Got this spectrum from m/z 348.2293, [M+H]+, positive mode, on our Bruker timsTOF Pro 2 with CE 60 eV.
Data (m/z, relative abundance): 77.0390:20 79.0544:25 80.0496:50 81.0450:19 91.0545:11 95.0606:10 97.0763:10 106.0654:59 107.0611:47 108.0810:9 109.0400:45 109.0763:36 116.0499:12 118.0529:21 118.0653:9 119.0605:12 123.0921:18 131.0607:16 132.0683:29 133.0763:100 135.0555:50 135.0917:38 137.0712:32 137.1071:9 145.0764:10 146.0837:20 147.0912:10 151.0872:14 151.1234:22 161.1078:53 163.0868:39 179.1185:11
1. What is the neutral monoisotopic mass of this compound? 347.2209
2. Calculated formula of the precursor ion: C19H30N3O3+
3. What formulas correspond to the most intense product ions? 161.1078 C10H13N2+, 135.0555 C7H7N2O+, 133.0763 C8H9N2+, 106.0654 C7H8N+, 80.0496 C5H6N+
4. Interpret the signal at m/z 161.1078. C10H13N2+
5. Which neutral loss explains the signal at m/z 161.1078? C9H17NO3
6. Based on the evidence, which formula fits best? C19H29N3O3
7. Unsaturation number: 7
8. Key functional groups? amide; methoxy; pyrazole
9. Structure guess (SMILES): CCn1cc(C(=O)NC2C3CCCC3C2OC)c(C2CCOCC2)n1
